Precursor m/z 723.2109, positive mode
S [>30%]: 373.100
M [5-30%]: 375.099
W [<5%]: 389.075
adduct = [2M+Na]+
neutral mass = 350.1100
formula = C17H19FN2O3S
instrument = Bruker timsTOF Pro 2
collision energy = 20 eV
ccs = 252.6
